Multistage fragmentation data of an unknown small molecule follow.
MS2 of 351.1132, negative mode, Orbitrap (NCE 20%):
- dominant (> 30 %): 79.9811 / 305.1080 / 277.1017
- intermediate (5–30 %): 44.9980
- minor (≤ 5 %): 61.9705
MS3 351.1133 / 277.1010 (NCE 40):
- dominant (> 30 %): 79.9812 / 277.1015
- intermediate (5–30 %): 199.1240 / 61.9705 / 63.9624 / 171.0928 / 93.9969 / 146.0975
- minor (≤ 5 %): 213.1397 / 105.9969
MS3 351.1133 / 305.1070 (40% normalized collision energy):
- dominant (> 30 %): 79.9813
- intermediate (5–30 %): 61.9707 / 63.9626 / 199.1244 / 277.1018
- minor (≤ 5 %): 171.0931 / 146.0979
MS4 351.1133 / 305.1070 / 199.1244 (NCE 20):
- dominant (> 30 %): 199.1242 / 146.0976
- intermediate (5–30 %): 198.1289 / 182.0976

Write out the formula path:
C15H19N4O4S-, minus CH2O2 gives C14H17N4O2S-
1. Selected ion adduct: [M+HCOO]-
2. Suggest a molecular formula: C14H18N4O2S
3. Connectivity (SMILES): NS(=O)(=O)CCc1cn(-c2cccc3c2CCCC3)nn1
